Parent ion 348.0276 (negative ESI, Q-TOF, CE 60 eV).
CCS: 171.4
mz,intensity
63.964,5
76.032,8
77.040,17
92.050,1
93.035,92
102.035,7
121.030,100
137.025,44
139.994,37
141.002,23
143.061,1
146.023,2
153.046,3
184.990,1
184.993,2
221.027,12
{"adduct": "[M-H]-", "neutral_mass": "349.0344", "precursor_ion": "C12H9F3N3O4S-", "fragments": "141.002 C6H5O2S-, 121.030 C7H5O2-, 93.035 C6H5O-, 77.040 C6H5-, 63.964 O2S-", "formula": "C12H10F3N3O4S", "rdbe": "8", "groups": "carboxylic acid, aniline nitrogen, sulfonamide, benzene ring, pyrazole, trifluoromethyl", "smiles": "n1(CC(F)(F)F)cc(NS(=O)(=O)c2ccc(C(=O)O)cc2)cn1"}
